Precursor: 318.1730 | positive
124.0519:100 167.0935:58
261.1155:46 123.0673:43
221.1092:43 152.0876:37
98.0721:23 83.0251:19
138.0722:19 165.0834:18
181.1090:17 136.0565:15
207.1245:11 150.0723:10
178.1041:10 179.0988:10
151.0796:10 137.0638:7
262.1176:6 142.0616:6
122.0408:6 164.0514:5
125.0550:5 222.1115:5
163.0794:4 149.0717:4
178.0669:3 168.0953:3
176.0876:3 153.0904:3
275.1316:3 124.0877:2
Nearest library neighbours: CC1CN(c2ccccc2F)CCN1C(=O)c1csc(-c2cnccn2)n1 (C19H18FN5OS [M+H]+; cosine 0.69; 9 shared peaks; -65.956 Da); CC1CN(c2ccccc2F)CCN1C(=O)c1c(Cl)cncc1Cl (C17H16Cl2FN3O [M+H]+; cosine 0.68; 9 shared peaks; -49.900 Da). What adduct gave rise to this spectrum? [M+H]+. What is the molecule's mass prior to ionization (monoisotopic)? 317.1652. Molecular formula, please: C16H20FN5O. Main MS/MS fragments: 261.1155 C13H14FN4O+; 221.1092 C12H14FN2O+; 167.0935 C7H11N4O+; 165.0834 C9H10FN2+; 152.0876 C9H11FN+; 138.0722 C8H9FN+; 124.0519 C5H6N3O+; 98.0721 C4H8N3+. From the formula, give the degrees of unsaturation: 9. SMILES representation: Cc1nc(C(=O)N2CCN(c3cccc(F)c3)CC2C)n(C)n1. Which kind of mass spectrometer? Bruker timsTOF Pro 2. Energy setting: 40 eV. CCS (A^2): 166.7.
